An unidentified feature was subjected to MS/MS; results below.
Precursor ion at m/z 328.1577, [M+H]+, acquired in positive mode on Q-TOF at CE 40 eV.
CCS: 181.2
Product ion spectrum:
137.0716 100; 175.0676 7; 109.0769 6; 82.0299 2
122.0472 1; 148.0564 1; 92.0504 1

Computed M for [M+H]+: 328.1577 - 1.0073 = 327.1504
Accurate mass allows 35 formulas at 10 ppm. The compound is C17H18FN5O (+2.7 ppm, 11 rings plus double bonds).
Reading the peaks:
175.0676 C10H8FN2+, loss of C7H11N3O
137.0716 C7H9N2O+, loss of C10H10FN3
Fragment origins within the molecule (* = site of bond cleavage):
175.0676 *Cc1ccn(-c2ccc(F)cc2)n1
137.0716 *C(=O)c1cn(C)nc1CC
Identification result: 3-ethyl-N-{[1-(4-fluorophenyl)-1H-pyrazol-3-yl]methyl}-1-methyl-1H-pyrazole-4-carboxamide (C17H18FN5O) with SMILES CCc1nn(C)cc1C(=O)NCc1ccn(-c2ccc(F)cc2)n1.
